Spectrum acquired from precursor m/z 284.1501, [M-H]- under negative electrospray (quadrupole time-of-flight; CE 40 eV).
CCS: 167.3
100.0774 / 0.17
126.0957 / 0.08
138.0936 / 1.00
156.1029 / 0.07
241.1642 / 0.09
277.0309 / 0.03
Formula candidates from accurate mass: C12H25F2NO2S (-0.1 ppm), C14H23NO5 (-0.9 ppm), C15H27NS2 (-3.9 ppm); 15 CHNOPSFCl formulas within 10 ppm
Which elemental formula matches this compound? C14H23NO5
Peak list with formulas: 156.1029 C8H14NO2-, 138.0936 C8H12NO-, 100.0774 C5H10NO-
Suggested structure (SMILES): CC(OCC1CCCO1)C(=O)N1CCCC(C(=O)O)C1
